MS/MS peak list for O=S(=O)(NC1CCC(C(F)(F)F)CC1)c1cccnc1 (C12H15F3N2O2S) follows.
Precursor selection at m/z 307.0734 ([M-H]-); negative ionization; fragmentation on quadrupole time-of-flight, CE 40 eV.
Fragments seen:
strong | 93.045,157.007 [C5H5N2O2S-],287.067 [C12H13F2N2O2S-],307.073 [C12H14F3N2O2S-]
medium | 78.034 [C5H4N-],94.029,124.994 [C5H3NOS-],141.997 [C5H4NO2S-],144.062 [C7H8F2N-],164.069 [C7H9F3N-],183.024 [C7H7N2O2S-],183.092,203.099,230.046 [C7H11F3NO2S-],243.111
weak | 181.076
CCS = 162.5
